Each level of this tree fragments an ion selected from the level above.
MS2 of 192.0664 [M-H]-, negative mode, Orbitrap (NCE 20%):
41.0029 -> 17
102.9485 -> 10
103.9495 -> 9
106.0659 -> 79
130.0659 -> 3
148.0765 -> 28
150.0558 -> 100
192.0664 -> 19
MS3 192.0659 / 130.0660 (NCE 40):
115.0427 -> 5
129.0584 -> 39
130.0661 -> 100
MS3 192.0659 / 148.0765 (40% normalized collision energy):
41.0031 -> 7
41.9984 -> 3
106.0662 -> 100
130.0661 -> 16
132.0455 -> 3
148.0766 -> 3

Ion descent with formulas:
C10H10NO3-, minus CH2O3 gives C9H8N-
C10H10NO3-, minus CO2 gives C9H10NO-
Question: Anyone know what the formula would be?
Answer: C10H11NO3
Question: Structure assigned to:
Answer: 2-Acetamido-3-methylbenzoic acid
Question: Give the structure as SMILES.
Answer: CC(=O)Nc1c(C)cccc1C(=O)O
